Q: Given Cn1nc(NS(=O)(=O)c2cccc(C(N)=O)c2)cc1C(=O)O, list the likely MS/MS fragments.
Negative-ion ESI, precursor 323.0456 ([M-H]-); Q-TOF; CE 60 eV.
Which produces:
mz <- c(77.0381, 81.0325, 93.0328, 96.0560, 120.0450, 136.0396, 139.9943, 141.0015, 156.0564, 157.0636, 184.0080, 199.0616, 220.0182)
intensity <- c(77, 1000, 23, 444, 502, 22, 79, 188, 60, 78, 93, 56, 44)
label <- c("C6H5-", NA, NA, "C4H6N3-", "C7H6NO-", NA, "C4H2N3OS-", "C6H5O2S-", NA, NA, "C7H6NO3S-", NA, "C9H6N3O2S-")
CCS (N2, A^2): 173.8
